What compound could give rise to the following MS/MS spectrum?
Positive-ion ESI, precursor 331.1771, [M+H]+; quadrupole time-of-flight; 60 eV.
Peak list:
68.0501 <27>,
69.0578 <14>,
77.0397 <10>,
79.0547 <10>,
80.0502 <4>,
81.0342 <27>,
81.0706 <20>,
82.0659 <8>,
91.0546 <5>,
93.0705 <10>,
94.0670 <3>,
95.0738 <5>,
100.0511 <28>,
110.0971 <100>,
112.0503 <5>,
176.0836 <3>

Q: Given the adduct [M+H]+, what is the neutral mass? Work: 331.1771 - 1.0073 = 330.1698 Da.
38 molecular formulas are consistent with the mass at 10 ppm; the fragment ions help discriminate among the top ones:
C10H22N10OS -0.2 ppm, 100%
C14H23FN4O4 -1.5 ppm, 100%
C17H22N4O3 +1.9 ppm, 100%
C15H27N2O4P -3.1 ppm, 100%
Coverage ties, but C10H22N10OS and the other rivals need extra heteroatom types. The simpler C17H22N4O3 is right (+1.9 ppm; RDBE 9).
Product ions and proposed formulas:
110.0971 C7H12N+, loss of C10H11N3O3
100.0511 C3H6N3O+, loss of C14H17NO2
93.0705 C7H9+, loss of C10H14N4O3
81.0706 C6H9+, loss of C11H14N4O3
81.0342 C5H5O+, loss of C12H18N4O2
69.0578 C4H7N+, loss of C13H16N3O3
68.0501 C4H6N+, loss of C13H17N3O3
It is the C17H22N4O3 compound drawn as c1coc(CCC(=O)N2CCC(C3CC3)C2c2n[nH]c(=O)n2C)c1.
